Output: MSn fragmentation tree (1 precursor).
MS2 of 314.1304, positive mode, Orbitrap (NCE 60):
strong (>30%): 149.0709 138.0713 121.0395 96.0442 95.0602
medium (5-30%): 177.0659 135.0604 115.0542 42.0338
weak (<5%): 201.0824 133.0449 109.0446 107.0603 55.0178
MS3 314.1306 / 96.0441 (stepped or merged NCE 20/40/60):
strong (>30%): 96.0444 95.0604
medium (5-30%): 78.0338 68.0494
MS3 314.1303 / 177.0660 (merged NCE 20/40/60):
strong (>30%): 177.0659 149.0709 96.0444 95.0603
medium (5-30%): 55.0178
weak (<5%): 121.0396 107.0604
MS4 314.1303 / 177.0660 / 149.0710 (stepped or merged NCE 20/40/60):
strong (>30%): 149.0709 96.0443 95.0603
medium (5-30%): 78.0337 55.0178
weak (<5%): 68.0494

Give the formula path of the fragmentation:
C17H17FN3O2+, minus C12H11FN2O gives C5H6NO+
C17H17FN3O2+, minus C8H8FN gives C9H9N2O2+, minus CO gives C8H9N2O+
ADDUCT: [M+H]+
FORMULA: C17H16FN3O2
SMILES: CN1C(=O)CC(C(=O)Nc2ccncc2)C1c1ccc(F)cc1
